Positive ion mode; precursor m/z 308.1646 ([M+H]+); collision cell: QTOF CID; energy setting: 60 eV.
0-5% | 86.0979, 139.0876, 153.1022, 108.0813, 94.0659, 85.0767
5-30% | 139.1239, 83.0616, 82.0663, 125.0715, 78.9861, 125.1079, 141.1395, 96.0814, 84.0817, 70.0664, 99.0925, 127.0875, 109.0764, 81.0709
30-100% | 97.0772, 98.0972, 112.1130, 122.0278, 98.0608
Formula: C12H25N3O4S
Rdbe: 2
Groups: amide; alcohol; tertiary amine; sulfonamide; piperazine
Smiles: CN(CC(=O)N1CCN(CC(C)(C)O)CC1)S(C)(=O)=O
